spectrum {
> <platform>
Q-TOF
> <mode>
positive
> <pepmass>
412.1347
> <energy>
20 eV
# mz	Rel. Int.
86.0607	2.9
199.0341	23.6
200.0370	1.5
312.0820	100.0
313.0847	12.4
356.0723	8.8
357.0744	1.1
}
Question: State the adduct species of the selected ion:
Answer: [M+H]+
Question: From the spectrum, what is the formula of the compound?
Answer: C18H22FN3O5S
Question: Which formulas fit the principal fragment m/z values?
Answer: 356.0723 C14H15FN3O5S+, 312.0820 C13H15FN3O3S+, 199.0341 C8H8FN2OS+
Question: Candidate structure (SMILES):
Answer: COc1cc(F)cc2sc(NC(=O)C3COCCN3C(=O)OC(C)(C)C)nc12
